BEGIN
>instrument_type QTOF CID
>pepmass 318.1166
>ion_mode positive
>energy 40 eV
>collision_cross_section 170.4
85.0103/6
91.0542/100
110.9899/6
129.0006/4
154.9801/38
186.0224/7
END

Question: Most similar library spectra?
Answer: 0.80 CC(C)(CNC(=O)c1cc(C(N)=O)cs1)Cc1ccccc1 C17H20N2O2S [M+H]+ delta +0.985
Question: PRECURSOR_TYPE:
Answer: [M+H]+
Question: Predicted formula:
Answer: C17H19NO3S
Question: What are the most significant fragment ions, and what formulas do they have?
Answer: 186.0224 C7H8NO3S+, 154.9801 C6H3O3S+, 91.0542 C7H7+
Question: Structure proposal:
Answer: CCC(Cc1ccccc1)N(C)C(=O)c1ccc(C(=O)O)s1
Question: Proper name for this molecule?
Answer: 5-[methyl(1-phenylbutan-2-yl)carbamoyl]thiophene-2-carboxylic acid
